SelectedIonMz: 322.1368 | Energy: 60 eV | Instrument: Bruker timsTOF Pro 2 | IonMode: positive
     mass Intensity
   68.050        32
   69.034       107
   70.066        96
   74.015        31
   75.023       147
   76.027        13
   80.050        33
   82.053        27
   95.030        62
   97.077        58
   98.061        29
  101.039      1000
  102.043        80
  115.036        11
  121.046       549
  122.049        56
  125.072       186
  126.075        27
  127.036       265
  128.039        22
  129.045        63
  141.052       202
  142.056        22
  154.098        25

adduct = [M+H]+
formula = C16H17F2N3O2
rdbe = 9
groups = amide; benzene ring; pyrrolidine; aryl fluoride
smiles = Cc1noc(C2CCN(C(=O)CCc3cc(F)ccc3F)C2)n1
